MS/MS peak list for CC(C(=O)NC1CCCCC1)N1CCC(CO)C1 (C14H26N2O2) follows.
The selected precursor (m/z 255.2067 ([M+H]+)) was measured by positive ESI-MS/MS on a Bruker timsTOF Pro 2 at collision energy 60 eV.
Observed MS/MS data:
71.0496 [6], 79.0547 [2], 80.0503 [2], 81.0707 [2], 82.0658 [8], 94.0655 [2], 95.0734 [2], 97.0892 [3], 98.0968 [5], 108.0808 [3], 110.0969 [17], 128.1073 [100]
